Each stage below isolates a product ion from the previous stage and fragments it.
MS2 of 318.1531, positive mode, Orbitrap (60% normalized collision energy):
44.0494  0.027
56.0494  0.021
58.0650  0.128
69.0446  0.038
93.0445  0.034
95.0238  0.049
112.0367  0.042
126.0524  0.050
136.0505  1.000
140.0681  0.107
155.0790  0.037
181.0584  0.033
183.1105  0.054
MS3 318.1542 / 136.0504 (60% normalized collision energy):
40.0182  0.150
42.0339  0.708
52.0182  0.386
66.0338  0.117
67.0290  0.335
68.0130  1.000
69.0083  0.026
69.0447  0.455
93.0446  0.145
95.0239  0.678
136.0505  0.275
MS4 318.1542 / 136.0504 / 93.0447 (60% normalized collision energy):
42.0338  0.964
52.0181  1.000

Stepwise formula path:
C13H19F3N5O+, minus C7H13F3N2 gives C6H6N3O+, minus CHNO gives C5H5N2+
So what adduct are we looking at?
[M+H]+
Formula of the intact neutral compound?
C13H18F3N5O
Structure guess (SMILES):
Cc1nccc(NC(=O)N2CCCN(CC(F)(F)F)CC2)n1
